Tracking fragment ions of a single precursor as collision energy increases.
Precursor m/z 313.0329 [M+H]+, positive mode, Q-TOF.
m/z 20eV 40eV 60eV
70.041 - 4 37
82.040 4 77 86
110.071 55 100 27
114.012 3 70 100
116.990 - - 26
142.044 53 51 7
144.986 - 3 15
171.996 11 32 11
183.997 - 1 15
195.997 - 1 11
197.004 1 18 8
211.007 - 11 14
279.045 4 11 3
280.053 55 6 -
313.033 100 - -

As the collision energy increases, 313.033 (C12H11ClFN4OS+) gives way to 114.012 (C3H4N3S+) as the dominant ion.
{"fragments": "142.044 C5H8N3S+; 114.012 C3H4N3S+; 110.071 C5H8N3+; 82.040 C3H4N3+; 70.041 C2H4N3+", "formula": "C12H10ClFN4OS", "smiles": "n1cnc(CSc2nc3cc(F)cc(Cl)c3o2)n1CC"}
